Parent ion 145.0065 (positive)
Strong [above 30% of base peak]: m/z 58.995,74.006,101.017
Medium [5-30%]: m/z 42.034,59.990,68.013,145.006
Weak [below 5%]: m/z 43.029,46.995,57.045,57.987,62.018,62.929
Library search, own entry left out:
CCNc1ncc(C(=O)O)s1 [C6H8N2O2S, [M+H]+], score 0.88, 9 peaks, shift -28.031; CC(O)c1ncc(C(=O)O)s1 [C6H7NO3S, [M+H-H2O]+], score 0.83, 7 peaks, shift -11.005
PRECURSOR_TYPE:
[M+H]+
What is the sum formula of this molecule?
C4H4N2O2S
Formula, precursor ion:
C4H5N2O2S+
Which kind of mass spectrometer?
Orbitrap ID-X
Collision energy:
NCE 45
